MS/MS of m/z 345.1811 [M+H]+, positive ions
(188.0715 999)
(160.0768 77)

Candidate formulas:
C19H24N2O4 (+0.6 ppm), C18H27F2O2P (+6.2 ppm), C19H25ClN4 (-8.6 ppm), C22H26ClF (+9.1 ppm); 52 CHNOPSFCl formulas within 10 ppm
Top-ranked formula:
C19H24N2O4
Name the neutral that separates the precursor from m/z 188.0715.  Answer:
C8H15NO2
Putative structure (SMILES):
O=C(O)CCC1CCCCN1C(=O)c1ccc(N2CCCC2=O)cc1
Which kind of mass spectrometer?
Bruker timsTOF Pro 2
CE:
40 eV
Collision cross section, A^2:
186.5
